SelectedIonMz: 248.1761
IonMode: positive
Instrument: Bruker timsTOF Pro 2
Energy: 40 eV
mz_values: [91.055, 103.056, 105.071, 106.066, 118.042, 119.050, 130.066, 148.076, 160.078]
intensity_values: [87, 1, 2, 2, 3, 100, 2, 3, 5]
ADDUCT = [M+H]+
NEUTRAL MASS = 247.1685
FORMULA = C14H21N3O
FRAGMENTS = 148.076 C9H10NO+, 119.050 C8H7O+, 91.055 C7H7+
SMILES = CN(C)Cc1cccc(C(=O)N2CCC(N)C2)c1
